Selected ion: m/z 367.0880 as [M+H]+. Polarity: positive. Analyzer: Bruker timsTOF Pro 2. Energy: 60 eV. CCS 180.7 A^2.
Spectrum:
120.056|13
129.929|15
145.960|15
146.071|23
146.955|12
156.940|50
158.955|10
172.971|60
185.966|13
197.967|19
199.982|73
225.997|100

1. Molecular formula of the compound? C14H19BrN6O
2. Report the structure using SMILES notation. CCc1noc(C(C)N2CCN(c3ncncc3Br)CC2)n1
